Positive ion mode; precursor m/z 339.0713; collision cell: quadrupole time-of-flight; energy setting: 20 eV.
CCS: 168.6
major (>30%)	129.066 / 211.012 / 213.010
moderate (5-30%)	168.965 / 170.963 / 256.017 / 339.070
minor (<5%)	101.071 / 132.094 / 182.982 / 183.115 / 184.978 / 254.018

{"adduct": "[M+H]+", "formula": "C15H19BrN2O2", "smiles": "CC(C)(CNC(=O)C(=O)NC1CC1)c1ccc(Br)cc1", "name": "N'-[2-(4-bromophenyl)-2-methylpropyl]-N-cyclopropylethanediamide"}
